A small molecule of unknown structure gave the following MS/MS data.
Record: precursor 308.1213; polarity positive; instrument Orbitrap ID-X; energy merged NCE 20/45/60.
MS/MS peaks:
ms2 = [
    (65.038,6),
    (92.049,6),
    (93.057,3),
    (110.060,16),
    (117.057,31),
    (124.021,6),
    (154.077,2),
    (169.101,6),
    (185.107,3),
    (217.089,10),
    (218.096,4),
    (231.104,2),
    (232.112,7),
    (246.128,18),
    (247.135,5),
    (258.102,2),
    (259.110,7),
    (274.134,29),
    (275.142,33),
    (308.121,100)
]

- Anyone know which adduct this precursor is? [M+H]+
- Based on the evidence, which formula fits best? C18H17N3S
- Total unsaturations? 12
- Give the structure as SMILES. CCc1ccc(-c2ccc(SCc3ccccn3)nn2)cc1
- Compound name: 3-(4-ethylphenyl)-6-(pyridin-2-ylmethylsulfanyl)pyridazine
